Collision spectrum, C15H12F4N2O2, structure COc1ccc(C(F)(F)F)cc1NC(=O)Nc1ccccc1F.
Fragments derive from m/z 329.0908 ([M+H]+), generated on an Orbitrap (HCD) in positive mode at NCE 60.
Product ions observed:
large [> 30 %]: 177.040 [C7H6F3NO+] | medium [5–30 %]: 192.063 [C8H9F3NO+], 110.040 [C6H5FN+] | small [≤ 5 %]: 160.037 [C7H5F3N+]
